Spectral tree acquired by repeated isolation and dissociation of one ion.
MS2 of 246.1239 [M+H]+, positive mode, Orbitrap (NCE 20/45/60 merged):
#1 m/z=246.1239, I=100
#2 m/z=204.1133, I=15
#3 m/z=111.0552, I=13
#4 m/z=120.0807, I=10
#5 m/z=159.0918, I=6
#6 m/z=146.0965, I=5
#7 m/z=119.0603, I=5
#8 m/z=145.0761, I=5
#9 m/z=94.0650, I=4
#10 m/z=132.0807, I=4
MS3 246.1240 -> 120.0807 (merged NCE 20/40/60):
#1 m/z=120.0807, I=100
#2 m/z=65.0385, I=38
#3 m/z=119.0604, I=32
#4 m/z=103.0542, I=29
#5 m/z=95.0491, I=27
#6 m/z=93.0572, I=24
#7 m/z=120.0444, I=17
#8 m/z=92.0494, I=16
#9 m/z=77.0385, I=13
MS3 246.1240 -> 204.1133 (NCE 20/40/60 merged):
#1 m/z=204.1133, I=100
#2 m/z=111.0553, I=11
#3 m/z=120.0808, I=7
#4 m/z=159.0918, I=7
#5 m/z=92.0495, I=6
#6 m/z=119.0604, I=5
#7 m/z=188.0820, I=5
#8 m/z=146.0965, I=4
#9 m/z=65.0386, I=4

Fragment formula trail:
C13H16N3O2+ -(C2H2O)-> C11H14N3O+
{"formula": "C13H15N3O2", "smiles": "CC(=O)Nc1ccc(C2=NNC(=O)CC2C)cc1"}
